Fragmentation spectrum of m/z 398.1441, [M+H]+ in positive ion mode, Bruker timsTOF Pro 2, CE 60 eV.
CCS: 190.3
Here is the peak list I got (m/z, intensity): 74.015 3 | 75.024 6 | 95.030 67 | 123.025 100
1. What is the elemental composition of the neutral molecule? C19H24FNO5S
2. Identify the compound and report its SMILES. O=C(OCC(=O)N(C1CCCCC1)C1CCS(=O)(=O)C1)c1ccc(F)cc1
